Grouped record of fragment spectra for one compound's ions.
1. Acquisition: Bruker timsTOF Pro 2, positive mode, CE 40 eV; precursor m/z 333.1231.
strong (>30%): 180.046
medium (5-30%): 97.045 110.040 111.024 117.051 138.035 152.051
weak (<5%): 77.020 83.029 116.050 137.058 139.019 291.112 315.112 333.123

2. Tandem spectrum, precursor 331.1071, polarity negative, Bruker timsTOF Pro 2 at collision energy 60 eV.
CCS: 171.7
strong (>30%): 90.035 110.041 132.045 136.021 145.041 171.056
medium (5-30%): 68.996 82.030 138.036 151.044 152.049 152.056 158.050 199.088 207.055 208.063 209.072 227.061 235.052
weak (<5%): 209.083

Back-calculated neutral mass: 332.1158 from 333.1231 as [M+H]+, 332.1144 from 331.1071 as [M-H]-.
1. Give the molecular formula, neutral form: C15H16F4N2O2
2. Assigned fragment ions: from the [M+H]+ precursor, 180.046 C9H7FNO2+, 138.035 C7H5FNO+, 117.051 C6H7F2+, 110.040 C6H5FN+, 97.045 C6H6F+
3. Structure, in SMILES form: CC(=O)Nc1ccc(F)c(C(=O)N2CCCC(C(F)(F)F)C2)c1
